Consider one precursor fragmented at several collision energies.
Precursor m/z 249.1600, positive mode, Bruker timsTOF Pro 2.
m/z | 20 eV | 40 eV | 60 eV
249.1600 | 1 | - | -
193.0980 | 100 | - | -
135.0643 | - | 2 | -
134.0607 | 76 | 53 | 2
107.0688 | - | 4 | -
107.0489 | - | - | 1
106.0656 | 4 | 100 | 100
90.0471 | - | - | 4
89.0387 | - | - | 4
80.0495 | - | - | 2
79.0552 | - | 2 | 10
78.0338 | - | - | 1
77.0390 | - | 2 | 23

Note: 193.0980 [C10H13N2O2+] is the top peak at low CE, replaced by 106.0656 [C7H8N+] once the energy is high.
adduct	[M+H]+
formula	C14H20N2O2
smiles	CC1(C)CC(NCc2ccc(C(N)=O)cc2)CO1
name	4-{[(5,5-dimethyloxolan-3-yl)amino]methyl}benzamide
